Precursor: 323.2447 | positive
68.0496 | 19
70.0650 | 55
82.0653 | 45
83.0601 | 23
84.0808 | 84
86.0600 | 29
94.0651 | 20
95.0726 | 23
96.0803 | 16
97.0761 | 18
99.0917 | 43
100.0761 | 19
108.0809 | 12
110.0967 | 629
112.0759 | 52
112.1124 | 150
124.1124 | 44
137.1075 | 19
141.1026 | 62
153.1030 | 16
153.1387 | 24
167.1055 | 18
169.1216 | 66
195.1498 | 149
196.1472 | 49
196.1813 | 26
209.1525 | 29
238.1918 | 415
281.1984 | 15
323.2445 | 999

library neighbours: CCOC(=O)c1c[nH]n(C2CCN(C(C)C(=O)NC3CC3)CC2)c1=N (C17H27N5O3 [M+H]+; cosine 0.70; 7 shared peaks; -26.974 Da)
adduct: [M+H]+
neutral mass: 322.2369
formula: C17H30N4O2
fragments: 238.1918 C13H24N3O+; 195.1498 C11H19N2O+; 112.1124 C7H14N+; 110.0967 C7H12N+; 84.0808 C5H10N+
smiles: CC(=O)N1CCN(C2CN(C(C)C(=O)NC3CC3)CC2C)CC1
instrument: Bruker timsTOF Pro 2
collision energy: 20/40/60 eV combined
ccs: 179.3
